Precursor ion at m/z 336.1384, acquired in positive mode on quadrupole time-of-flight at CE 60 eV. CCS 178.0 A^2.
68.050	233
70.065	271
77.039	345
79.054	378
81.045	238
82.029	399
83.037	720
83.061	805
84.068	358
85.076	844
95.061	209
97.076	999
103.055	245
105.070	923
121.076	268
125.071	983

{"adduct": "[M+H]+", "candidate_formulas": "C16H19ClFN5 (-0.5 ppm), C16H21N3O3S (+2.3 ppm), C10H22N7O2PS (+5.3 ppm), C16H24ClF2NS (+7.5 ppm), C8H20ClF2N7O3 (+8.1 ppm); 60 CHNOPSFCl formulas within 10 ppm", "formula": "C16H21N3O3S", "groups": "tertiary amine; sulfonamide; benzene ring; piperazine", "smiles": "C(c1ccon1)N1CCN(S(=O)(=O)c2ccc(C)cc2C)CC1"}
